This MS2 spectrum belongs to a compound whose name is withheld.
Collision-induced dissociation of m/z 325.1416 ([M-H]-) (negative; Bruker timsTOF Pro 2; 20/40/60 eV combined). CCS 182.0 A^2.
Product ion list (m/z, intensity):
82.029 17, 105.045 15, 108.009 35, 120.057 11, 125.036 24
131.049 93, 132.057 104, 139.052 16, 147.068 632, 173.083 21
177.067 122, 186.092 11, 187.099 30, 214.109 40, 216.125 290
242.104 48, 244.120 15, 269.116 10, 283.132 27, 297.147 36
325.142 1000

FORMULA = C16H18N6O2
SMILES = n1c(NC2CCN(C(=O)c3ncoc3C)C2)ccc2nc(C)cn12
